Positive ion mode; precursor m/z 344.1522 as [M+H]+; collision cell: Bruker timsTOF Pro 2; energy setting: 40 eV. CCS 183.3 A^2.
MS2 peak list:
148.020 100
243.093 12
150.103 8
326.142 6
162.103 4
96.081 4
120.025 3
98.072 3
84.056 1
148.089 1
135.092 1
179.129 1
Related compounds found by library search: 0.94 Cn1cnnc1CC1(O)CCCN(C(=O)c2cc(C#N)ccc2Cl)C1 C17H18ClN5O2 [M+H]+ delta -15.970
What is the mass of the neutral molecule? 343.1445
Molecular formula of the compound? C17H18FN5O2
How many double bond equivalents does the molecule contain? 11
Canonical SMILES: Cn1cnnc1CC1(O)CCCN(C(=O)c2ccc(F)c(C#N)c2)C1
Exam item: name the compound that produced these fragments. 2-fluoro-5-{3-hydroxy-3-[(4-methyl-4H-1,2,4-triazol-3-yl)methyl]piperidine-1-carbonyl}benzonitrile
